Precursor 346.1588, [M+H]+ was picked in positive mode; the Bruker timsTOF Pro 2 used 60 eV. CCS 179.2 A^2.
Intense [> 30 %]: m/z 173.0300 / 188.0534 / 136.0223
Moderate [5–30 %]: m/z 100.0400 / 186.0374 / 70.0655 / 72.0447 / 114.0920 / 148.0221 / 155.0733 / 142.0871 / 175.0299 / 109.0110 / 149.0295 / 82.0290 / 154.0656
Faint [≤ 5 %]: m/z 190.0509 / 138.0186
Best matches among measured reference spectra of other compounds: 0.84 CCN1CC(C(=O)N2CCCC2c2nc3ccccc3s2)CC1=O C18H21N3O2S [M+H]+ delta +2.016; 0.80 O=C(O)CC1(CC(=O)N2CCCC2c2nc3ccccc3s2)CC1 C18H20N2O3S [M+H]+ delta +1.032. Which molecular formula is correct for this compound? C18H23N3O2S. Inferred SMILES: CCCNC(=O)CCC(=O)N1CCCC1c1nc2ccccc2s1. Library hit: 4-[2-(1,3-benzothiazol-2-yl)pyrrolidin-1-yl]-4-oxo-N-propylbutanamide.
